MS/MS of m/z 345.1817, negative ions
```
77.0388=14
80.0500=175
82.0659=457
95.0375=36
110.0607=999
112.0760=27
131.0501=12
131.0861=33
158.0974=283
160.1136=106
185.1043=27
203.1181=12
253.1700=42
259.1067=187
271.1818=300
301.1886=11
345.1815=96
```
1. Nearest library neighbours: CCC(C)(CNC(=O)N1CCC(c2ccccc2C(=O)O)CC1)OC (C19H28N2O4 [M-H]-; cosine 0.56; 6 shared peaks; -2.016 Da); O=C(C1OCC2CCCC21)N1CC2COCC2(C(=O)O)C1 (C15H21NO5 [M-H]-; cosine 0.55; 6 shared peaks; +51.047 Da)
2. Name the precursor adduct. [M-H]-
3. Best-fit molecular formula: C19H26N2O4
4. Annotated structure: CCC1(CNC(=O)N2CCC(c3ccccc3C(=O)O)CC2)COC1
5. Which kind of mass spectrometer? Bruker timsTOF Pro 2
6. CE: 40 eV
7. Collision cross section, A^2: 180.9
